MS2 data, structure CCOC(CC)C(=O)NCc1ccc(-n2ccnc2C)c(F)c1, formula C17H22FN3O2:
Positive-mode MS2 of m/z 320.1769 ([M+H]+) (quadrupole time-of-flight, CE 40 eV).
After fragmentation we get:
135.0482	7	C8H6FN+
148.0564	18
190.0908	100	C11H11FN2+
204.0929	8	C11H11FN3+
216.0939	46	C12H11FN3+
232.0886	11	C12H11FN3O+
246.1407	62	C14H17FN3+
260.1191	4	C14H15FN3O+
262.0990	20	C13H13FN3O2+
274.1355	4	C15H17FN3O+
320.1771	25	C17H23FN3O2+
CCS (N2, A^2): 184.3
